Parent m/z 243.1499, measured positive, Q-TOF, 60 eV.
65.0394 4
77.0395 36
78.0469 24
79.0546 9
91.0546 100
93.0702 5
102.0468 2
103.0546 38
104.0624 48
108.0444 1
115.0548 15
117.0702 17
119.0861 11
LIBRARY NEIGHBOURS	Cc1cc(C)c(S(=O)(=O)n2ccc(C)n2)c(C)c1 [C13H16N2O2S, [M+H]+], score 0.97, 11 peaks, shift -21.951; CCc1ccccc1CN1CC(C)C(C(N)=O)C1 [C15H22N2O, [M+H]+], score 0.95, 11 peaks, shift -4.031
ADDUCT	[M+H]+
FORMULA	C15H18N2O
FRAGMENTS	104.0624 C8H8+; 103.0546 C8H7+; 91.0546 C7H7+; 78.0469 C6H6+; 77.0395 C6H5+
DIAGNOSTIC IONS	91.0546 = benzyl/tropylium, 77.0395 = phenyl
GROUPS	alcohol; benzene ring; pyridine
SMILES	CCc1ccc(CNc2ccc(CO)cn2)cc1
